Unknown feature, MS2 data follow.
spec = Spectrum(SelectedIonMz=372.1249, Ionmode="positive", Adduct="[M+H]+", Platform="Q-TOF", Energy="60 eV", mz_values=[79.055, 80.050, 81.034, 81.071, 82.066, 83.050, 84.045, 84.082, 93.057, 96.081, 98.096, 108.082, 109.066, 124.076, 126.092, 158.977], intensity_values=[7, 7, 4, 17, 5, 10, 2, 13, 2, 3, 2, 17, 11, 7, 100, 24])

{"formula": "C17H23Cl2N3O2", "smiles": "CC(CNC(=O)N1CCCC(CC(N)=O)C1)c1c(Cl)cccc1Cl"}
